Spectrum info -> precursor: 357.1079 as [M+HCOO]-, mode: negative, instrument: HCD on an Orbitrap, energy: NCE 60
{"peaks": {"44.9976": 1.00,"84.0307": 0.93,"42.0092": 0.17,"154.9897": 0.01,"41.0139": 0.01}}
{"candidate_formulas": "C11H25N2O2PS2 (+0.6 ppm), C10H18F6N2S (+0.7 ppm), C12H17ClN6O2 (-1.5 ppm), C9H20N4O6S (-2.1 ppm), C13H12N8O2 (+4.4 ppm); 27 CHNOPSFCl formulas within 5 ppm", "formula": "C12H17ClN6O2", "smiles": "n1nnn(NCc2cc(Cl)c(OCC)c(OCC)c2)c1N"}
